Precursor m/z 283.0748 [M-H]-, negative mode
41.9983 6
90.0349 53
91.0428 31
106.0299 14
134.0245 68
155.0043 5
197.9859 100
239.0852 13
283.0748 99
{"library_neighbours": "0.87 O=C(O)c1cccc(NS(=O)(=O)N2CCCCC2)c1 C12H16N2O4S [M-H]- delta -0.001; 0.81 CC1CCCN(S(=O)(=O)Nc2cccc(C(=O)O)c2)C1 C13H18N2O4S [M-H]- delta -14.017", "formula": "C12H16N2O4S", "precursor_ion": "C12H15N2O4S-", "fragments": "197.9859 C7H4NO4S-; 134.0245 C7H4NO2-; 106.0299 C6H4NO-; 91.0428 C6H5N-; 90.0349 C6H4N-", "smiles": "O=C(O)c1ccccc1NS(=O)(=O)N1CCCCC1", "instrument": "Orbitrap ID-X", "collision_energy": "stepped or merged NCE 20/30/60"}
